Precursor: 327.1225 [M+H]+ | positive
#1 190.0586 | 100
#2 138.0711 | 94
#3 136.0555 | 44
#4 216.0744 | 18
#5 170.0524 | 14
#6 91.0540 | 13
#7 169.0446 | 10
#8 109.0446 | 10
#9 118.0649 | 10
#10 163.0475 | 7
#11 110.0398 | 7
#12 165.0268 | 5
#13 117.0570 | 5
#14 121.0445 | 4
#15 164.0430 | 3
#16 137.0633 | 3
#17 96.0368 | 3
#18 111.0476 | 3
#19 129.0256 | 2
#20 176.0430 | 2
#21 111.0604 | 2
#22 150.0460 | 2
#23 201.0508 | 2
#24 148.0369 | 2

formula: C15H14F4N4
smiles: Fc1ccc(N2CCN(c3nccc(C(F)(F)F)n3)CC2)cc1
name: 2-[4-(4-fluorophenyl)piperazin-1-yl]-4-(trifluoromethyl)pyrimidine
instrument: Orbitrap ID-X
collision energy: NCE 60
